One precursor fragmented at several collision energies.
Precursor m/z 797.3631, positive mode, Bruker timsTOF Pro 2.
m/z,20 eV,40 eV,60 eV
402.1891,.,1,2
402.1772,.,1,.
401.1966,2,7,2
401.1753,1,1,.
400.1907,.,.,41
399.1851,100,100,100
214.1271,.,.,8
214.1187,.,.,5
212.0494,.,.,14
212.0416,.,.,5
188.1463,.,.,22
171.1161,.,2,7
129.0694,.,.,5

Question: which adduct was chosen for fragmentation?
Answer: [2M+H]+
Question: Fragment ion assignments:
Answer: 399.1851 C21H27N4O2S+
Question: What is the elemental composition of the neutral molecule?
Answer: C21H26N4O2S
Question: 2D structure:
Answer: O=C(Nc1nnc(C2CCOCC2)s1)N1CC(c2ccccc2)C2(CCC2)C1
